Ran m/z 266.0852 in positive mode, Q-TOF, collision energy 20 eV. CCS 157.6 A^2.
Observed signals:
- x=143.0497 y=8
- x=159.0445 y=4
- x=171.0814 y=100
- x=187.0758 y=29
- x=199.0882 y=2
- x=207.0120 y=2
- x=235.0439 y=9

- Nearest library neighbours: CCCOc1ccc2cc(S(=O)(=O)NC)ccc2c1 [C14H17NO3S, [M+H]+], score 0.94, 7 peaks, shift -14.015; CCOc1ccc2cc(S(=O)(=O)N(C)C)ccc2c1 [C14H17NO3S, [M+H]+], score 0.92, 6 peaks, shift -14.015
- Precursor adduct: [M+H]+
- What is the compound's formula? C13H15NO3S
- Major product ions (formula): 235.0439 C12H11O3S+, 171.0814 C12H11O+, 143.0497 C10H7O+
- Structural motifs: sulfonamide, benzene ring
- What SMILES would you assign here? c1c(OCC)ccc2cc(S(=O)(=O)NC)ccc12
- Identified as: 6-ethoxy-N-methylnaphthalene-2-sulfonamide
